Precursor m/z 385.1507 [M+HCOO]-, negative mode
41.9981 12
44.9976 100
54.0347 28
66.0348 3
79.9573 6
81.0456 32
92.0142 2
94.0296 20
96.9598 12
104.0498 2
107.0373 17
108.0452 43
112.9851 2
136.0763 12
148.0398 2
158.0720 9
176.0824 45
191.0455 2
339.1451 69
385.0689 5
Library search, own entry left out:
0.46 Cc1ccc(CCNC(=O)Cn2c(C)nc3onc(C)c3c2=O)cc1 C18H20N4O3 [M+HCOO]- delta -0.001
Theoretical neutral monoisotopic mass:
340.1535
What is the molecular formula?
C18H20N4O3
Anyone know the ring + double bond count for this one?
11
Present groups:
urea; benzene ring; furan; pyrazole
Q: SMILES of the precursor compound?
CCOc1ccccc1NC(=O)NCc1ccc(-c2ccnn2C)o1
Which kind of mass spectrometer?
Orbitrap ID-X, MSn scans merged into one pseudo-MS2
Energy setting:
NCE 15/20/40/60 merged
